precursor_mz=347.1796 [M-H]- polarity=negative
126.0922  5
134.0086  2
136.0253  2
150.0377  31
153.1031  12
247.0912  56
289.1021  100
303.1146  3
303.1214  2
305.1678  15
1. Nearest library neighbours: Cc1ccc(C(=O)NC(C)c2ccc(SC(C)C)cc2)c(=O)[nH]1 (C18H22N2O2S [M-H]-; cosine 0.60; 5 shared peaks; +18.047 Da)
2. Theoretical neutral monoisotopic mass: 348.1871
3. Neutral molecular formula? C19H28N2O2S
4. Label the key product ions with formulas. 305.1678 C17H25N2OS-; 289.1021 C15H17N2O2S-; 247.0912 C13H15N2OS-; 153.1031 C8H13N2O-; 150.0377 C8H8NS-
5. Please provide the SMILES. C1CC(C(=O)NC(C)c2ccc(SC(C)C)cc2)CCN1C(C)=O
6. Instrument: Bruker timsTOF Pro 2
7. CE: 40 eV
8. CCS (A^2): 193.4
